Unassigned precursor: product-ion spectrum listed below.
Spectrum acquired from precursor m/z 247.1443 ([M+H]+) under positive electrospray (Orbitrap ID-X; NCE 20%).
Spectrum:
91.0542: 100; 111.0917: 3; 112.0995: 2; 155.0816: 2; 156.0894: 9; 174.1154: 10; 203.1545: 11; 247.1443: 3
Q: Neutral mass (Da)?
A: 246.1368
Q: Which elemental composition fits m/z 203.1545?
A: C13H19N2+
Q: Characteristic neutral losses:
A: CO2 (carbon dioxide) to 203.1545
Q: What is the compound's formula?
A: C14H18N2O2
Q: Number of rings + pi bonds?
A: 7
Q: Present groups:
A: secondary amine; carbamate; benzene ring; piperazine
Q: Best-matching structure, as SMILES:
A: C1NCCN(C(=O)OCc2ccccc2)C12CC2
